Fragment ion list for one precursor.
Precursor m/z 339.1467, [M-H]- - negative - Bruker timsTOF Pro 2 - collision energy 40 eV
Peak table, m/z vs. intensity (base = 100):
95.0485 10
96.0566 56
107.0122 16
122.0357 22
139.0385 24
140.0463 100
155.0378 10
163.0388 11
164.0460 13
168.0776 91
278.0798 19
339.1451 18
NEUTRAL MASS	340.1535
PRECURSOR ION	C18H19N4O3-
FRAGMENTS	168.0776 C7H10N3O2-, 164.0460 C7H6N3O2-, 140.0463 C5H6N3O2-, 122.0357 C5H4N3O-, 96.0566 C4H6N3-
FORMULA	C18H20N4O3
RDBE	11
GROUPS	ester; amide; aniline nitrogen; benzene ring; pyrazole; alkyne
NAME	ethyl 5-{2-[(3-ethynylphenyl)(methyl)amino]acetamido}-1-methyl-1H-pyrazole-4-carboxylate
SMILES	C#Cc1cccc(N(C)CC(=O)Nc2c(C(=O)OCC)cnn2C)c1
